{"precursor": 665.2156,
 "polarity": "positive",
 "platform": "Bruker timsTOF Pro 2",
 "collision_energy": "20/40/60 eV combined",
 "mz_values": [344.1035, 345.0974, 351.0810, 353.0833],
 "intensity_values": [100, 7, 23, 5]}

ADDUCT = [2M+Na]+
FORMULA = C13H18F3N3OS
